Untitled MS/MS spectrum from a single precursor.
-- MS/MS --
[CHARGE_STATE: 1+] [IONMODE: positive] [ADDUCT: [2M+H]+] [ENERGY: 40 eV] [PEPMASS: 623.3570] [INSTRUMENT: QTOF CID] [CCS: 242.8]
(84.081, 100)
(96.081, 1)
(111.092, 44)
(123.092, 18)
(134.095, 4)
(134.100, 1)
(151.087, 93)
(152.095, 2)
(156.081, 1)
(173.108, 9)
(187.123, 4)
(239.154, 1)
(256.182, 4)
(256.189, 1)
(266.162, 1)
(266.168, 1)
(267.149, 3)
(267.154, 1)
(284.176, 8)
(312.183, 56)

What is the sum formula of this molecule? C17H21N5O. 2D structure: CC1Cc2ccccc2N1C(=O)c1cn(CC2CCCN2)nn1.
